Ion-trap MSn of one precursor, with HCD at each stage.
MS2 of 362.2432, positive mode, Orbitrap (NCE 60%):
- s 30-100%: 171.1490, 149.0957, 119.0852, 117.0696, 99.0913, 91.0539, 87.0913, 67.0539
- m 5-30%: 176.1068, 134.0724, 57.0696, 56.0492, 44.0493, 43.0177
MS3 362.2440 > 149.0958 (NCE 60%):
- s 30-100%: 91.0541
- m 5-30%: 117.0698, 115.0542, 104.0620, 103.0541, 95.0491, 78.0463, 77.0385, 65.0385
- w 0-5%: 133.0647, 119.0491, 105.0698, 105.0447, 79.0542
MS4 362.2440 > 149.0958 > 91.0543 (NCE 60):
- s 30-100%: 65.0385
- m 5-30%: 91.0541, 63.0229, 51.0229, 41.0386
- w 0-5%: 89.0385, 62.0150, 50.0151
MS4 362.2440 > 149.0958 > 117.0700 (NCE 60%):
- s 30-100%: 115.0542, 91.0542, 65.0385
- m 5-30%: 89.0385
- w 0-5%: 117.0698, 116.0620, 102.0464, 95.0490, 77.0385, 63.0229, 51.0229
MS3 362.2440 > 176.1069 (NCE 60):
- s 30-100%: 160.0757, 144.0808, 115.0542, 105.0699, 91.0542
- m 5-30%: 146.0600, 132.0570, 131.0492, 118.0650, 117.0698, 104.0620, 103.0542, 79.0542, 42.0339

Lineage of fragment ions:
C20H32N3O3+ -(C10H19N3O2)-> C10H13O+ -(C3H6O)-> C7H7+
C20H32N3O3+ -(C10H19N3O2)-> C10H13O+ -(CH4O)-> C9H9+
C20H32N3O3+ -(C9H18N2O2)-> C11H14NO+
- Adduct: [M+H]+
- Deduce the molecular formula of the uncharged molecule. C20H31N3O3
- Structure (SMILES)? COc1ccc(C)cc1C(C)NC(=O)N1CCN(C2CCOCC2)CC1
